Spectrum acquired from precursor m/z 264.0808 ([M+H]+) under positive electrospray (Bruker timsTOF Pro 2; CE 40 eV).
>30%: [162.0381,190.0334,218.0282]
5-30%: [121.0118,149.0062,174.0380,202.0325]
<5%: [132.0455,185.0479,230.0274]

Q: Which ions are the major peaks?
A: 218.0282 C11H8NO2S+; 190.0334 C10H8NOS+; 162.0381 C9H8NS+
Q: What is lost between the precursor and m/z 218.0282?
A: CH6N2
Q: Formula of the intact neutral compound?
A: C12H13N3O2S
Q: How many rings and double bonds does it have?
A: 8
Q: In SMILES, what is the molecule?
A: NCCc1nc(-c2ccc(O)c(C(N)=O)c2)cs1
